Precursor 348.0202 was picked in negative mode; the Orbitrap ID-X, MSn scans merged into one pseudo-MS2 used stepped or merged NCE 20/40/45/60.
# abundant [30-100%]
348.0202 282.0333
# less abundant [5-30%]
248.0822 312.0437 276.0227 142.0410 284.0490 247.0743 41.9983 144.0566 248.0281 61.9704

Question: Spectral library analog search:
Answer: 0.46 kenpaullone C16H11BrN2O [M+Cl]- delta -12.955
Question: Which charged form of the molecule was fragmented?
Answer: [M-H]-
Question: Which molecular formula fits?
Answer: C15H12ClN3O3S
Question: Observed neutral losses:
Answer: ClH (hydrogen chloride) to 312.0437
Question: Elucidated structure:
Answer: C(Cl)C(=O)Nc1cccc(NC2=NS(=O)(=O)c3ccccc32)c1
